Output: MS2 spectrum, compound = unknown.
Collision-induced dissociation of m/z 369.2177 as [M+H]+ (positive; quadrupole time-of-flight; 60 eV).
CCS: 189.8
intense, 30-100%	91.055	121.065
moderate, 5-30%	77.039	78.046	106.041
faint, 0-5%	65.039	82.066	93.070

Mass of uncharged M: 368.2100
Which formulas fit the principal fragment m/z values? 121.065 C8H9O+; 106.041 C7H6O+; 91.055 C7H7+; 78.046 C6H6+; 77.039 C6H5+
What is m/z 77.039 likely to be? C6H5+
m/z 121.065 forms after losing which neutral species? C14H20N2O2
Identify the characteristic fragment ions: 91.055 = benzyl/tropylium, 77.039 = phenyl
Suggest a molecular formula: C22H28N2O3
In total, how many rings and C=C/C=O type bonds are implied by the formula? 10
2D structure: COc1cccc(CN2CCC(NC(=O)CCOc3ccccc3)CC2)c1
